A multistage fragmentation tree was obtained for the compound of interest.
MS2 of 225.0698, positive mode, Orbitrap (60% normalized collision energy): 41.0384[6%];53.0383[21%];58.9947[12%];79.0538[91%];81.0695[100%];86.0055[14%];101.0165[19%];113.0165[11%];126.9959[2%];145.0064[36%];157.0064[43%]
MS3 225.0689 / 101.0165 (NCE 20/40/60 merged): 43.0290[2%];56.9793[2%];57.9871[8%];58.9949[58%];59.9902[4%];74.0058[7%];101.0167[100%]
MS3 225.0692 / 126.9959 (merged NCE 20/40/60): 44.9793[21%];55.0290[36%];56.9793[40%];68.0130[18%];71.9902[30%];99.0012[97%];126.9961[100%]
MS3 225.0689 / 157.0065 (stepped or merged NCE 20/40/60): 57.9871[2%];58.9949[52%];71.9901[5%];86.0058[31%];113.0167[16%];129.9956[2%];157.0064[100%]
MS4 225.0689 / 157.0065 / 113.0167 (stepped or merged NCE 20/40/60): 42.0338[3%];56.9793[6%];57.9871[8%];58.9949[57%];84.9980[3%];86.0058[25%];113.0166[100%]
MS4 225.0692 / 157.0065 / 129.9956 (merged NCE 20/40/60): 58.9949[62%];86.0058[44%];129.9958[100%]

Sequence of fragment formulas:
C10H13N2O2S+, minus C7H8O2 gives C3H5N2S+
C10H13N2O2S+, minus C6H10O gives C4H3N2OS+
C10H13N2O2S+, minus C5H8 gives C5H5N2O2S+, minus CO2 gives C4H5N2S+
C10H13N2O2S+, minus C5H8 gives C5H5N2O2S+, minus CHN gives C4H4NO2S+
1. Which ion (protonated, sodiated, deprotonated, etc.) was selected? [M+H]+
2. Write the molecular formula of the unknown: C10H12N2O2S
3. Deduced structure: O=C(O)c1cnc(N2CC3CCC2C3)s1
